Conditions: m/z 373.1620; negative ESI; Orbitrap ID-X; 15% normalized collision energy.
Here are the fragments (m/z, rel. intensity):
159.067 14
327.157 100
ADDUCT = [M+HCOO]-
NEUTRAL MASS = 328.1648
FORMULA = C16H20N6O2
RDBE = 10
NAME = 3-[2-(1-methyl-5-oxopyrrolidin-3-yl)ethyl]-1-[1-(pyridin-4-yl)-1H-pyrazol-4-yl]urea
SMILES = CN1CC(CCNC(=O)Nc2cnn(-c3ccncc3)c2)CC1=O
